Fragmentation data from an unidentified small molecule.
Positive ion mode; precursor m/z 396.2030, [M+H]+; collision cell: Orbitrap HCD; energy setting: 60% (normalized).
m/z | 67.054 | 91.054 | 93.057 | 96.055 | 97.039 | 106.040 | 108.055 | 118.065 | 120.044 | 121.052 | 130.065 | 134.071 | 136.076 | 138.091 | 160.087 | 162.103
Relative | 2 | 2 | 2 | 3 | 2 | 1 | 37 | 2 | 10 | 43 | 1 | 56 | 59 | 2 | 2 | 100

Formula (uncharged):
C21H25N5O3
Proposed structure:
COc1ccccc1N1CC(C(=O)NC2CCCN(c3ncccn3)C2)CC1=O
